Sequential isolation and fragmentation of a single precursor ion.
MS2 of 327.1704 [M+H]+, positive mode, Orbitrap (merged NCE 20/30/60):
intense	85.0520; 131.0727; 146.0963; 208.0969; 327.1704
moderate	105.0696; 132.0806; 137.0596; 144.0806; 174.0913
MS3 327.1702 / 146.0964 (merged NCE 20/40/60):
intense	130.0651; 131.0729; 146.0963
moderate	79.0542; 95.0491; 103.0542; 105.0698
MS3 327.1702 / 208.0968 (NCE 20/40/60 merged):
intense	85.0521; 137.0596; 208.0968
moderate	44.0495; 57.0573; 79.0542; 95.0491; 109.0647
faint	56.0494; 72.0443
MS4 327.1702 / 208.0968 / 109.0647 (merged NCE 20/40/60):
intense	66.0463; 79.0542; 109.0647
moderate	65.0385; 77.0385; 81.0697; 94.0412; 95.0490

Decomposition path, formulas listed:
C19H23N2O3+, minus C9H11NO3 gives C10H12N+
C19H23N2O3+, minus C8H9N gives C11H14NO3+, minus C4H5NO2 gives C7H9O+
{"formula": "C19H22N2O3", "smiles": "COc1cccc(OCC(=O)N2CCN(C)c3ccccc3C2)c1"}
